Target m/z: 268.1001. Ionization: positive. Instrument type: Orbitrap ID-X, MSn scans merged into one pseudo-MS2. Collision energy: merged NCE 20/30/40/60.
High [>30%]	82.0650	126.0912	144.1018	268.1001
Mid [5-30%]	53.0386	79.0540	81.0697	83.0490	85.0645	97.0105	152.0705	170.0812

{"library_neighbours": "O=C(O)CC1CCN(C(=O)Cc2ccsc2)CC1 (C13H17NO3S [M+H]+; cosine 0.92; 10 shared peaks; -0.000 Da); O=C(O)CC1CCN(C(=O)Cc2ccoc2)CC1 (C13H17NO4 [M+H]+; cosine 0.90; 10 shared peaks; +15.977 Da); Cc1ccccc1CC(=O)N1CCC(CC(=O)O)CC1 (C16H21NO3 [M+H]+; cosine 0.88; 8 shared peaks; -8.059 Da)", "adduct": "[M+H]+", "neutral_mass": "267.0929", "formula": "C13H17NO3S", "precursor_ion": "C13H18NO3S+", "fragments": "144.1018 C7H14NO2+; 126.0912 C7H12NO+; 82.0650 C5H8N+", "smiles": "O=C(O)CC1CCN(C(=O)Cc2cccs2)CC1"}
